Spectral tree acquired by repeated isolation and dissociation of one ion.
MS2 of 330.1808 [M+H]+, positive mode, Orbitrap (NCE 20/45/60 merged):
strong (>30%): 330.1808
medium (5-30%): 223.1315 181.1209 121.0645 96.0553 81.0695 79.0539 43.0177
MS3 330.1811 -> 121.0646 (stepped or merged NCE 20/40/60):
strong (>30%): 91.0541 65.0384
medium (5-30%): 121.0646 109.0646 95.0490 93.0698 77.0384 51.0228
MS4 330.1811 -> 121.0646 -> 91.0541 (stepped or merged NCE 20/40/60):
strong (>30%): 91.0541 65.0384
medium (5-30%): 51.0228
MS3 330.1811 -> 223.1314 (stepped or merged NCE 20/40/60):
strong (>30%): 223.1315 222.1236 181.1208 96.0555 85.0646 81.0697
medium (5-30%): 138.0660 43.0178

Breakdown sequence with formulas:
C18H24N3O3+ -(C10H15N3O2)-> C8H9O+ -(CH2O)-> C7H7+
C18H24N3O3+ -(C7H7O)-> C11H17N3O2+
Formula: C18H23N3O3
Smiles: n1(CC2CCCCO2)cc(NC(=O)COc2ccccc2C)cn1
